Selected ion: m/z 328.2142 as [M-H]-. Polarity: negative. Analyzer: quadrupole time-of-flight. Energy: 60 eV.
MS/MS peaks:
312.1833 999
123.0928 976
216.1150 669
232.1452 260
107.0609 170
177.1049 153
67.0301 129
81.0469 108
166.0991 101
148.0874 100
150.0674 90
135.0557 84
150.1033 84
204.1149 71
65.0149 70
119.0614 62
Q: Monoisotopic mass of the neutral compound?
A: 329.2216
Q: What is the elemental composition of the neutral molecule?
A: C18H27N5O
Q: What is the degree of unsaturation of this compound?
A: 8
Q: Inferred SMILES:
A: CCn1ccnc1C1CCCCN1C(=O)c1cc(C(C)(C)C)n[nH]1
